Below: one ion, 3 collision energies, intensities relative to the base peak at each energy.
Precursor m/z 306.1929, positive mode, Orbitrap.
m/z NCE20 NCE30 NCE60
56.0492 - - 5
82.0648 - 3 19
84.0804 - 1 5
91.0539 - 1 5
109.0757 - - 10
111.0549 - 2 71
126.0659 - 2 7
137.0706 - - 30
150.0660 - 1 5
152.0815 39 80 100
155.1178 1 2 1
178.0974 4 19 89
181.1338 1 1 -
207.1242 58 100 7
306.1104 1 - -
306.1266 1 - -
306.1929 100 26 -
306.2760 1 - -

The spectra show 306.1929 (C15H24N5O2+) as the strongest signal at low energy, with 152.0815 (C7H10N3O+) taking its place at high energy.
Adduct: [M+H]+
Fragments: 207.1242 C10H15N4O+, 178.0974 C9H12N3O+, 152.0815 C7H10N3O+, 137.0706 C7H9N2O+, 111.0549 C5H7N2O+, 109.0757 C6H9N2+, 82.0648 C5H8N+
Formula: C15H23N5O2
Smiles: N1(C(=O)CN2CCN(c3cc(OC)ncn3)CC2)CCCC1
Name: 2-[4-(6-methoxypyrimidin-4-yl)piperazin-1-yl]-1-(pyrrolidin-1-yl)ethan-1-one
